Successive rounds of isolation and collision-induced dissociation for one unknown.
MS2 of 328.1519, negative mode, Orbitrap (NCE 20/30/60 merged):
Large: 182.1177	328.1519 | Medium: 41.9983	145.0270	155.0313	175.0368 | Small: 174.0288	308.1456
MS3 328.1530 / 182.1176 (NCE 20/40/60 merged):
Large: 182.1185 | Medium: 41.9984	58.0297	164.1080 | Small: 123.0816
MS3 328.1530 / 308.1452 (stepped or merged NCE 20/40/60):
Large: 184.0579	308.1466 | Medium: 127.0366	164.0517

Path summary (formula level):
C17H21F3NO2-, minus C7H5F3 gives C10H16NO2-
C17H21F3NO2-, minus FH gives C17H20F2NO2-
ADDUCT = [M-H]-
FORMULA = C17H22F3NO2
SMILES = O=C(CC1CCCCC1)NCC(O)c1ccc(C(F)(F)F)cc1
